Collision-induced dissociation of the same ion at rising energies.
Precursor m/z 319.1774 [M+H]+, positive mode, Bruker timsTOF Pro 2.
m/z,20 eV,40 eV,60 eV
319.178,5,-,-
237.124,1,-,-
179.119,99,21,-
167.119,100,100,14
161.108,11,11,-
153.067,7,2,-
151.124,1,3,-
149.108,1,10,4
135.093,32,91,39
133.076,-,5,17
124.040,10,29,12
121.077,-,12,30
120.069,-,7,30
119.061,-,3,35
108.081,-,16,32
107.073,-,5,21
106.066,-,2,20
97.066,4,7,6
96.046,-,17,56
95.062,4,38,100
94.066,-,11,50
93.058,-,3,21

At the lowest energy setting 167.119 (C9H15N2O+) is the base peak; at the highest, 95.062 (C5H7N2+) is.
- Formula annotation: C16H22N4O3
- Structure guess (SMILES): Cc1nc(C)c(C(=O)NCC2CCCOC2c2cnn(C)c2)o1
